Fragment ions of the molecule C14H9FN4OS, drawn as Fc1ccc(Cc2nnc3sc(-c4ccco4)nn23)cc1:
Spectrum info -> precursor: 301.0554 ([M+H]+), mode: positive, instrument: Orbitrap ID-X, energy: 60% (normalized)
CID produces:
dominant (over 30%): 107.0236 109.0444
intermediate (5 to 30%): 110.9895 55.0176 79.0287 95.9898 83.9898 52.0179 53.0132 84.9851 108.0314 80.0127 220.0338 111.0005
minor (up to 5%): 229.0884 136.0553
